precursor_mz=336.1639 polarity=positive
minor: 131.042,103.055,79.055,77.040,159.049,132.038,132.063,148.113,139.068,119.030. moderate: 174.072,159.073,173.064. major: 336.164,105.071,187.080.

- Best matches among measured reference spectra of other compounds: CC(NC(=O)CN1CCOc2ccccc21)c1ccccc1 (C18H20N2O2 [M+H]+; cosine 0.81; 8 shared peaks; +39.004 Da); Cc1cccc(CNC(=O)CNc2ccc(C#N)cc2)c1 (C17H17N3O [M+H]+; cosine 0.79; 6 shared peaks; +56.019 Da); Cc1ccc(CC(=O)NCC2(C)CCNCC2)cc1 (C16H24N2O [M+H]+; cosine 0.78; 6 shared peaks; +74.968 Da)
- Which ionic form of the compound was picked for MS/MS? [M+H]+
- Neutral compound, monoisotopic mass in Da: 335.1558
- State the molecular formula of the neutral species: C16H19F2N5O
- Compound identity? 2-[3-(difluoromethyl)-5H,6H,7H,8H-[1,2,4]triazolo[4,3-a]pyrazin-7-yl]-N-[(3-methylphenyl)methyl]acetamide
- Tentative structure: c1c(C)cccc1CNC(=O)CN1CCn2c(nnc2C(F)F)C1
- Instrument: Bruker timsTOF Pro 2
- Collision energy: stepped 20/40/60 eV
- CCS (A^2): 169.3
